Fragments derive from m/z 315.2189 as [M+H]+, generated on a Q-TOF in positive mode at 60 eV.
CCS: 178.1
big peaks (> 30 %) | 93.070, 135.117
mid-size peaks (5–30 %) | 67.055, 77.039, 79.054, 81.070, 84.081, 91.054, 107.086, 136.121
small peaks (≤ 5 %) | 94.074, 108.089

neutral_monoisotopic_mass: 314.2107. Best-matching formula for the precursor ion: C18H27N4O+. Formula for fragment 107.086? C8H11+. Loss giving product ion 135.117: C8H12N4O. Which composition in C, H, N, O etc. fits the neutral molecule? C18H26N4O. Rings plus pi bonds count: 8. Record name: 1-(adamantane-2-carbonyl)-4-(1H-1,2,4-triazol-1-yl)piperidine. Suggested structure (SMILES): C12CC3CC(CC(C3)C1C(=O)N1CCC(n3cncn3)CC1)C2.
